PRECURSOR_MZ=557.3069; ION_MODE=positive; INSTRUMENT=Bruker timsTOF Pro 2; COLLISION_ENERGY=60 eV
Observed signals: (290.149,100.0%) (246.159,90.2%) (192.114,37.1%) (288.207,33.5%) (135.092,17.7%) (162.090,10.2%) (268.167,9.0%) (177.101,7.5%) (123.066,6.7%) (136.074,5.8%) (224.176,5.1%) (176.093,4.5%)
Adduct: [2M+Na]+
Formula: C13H21N3O3
Smiles: CCCc1nn(C2CCCN(C(C)C)C2=O)c(=O)o1
